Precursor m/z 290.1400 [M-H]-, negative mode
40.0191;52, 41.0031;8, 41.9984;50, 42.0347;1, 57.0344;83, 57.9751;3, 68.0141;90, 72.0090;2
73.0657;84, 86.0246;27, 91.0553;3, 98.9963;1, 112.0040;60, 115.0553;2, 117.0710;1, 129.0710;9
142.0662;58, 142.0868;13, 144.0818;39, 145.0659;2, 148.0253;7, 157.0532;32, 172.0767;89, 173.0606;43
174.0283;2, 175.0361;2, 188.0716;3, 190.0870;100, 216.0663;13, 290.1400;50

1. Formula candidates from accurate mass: C16H21NO4 (+0.7 ppm), C14H23F2NOS (+1.5 ppm), C9H21N7O2S (-1.6 ppm); 8 CHNOPSFCl formulas within 5 ppm
2. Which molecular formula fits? C16H21NO4
3. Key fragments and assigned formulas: 190.0870 C11H12NO2-, 172.0767 C11H10NO-, 142.0662 C10H8N-, 112.0040 C4H2NO3-, 73.0657 C4H9O-, 68.0141 C3H2NO-, 57.0344 C3H5O-, 40.0191 C2H2N-
4. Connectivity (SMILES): c1cccc(C2CC(C(=O)O)N(C(=O)OC(C)(C)C)C2)c1
5. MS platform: Orbitrap ID-X, MSn scans merged into one pseudo-MS2
6. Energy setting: stepped or merged NCE 20/30/40/60
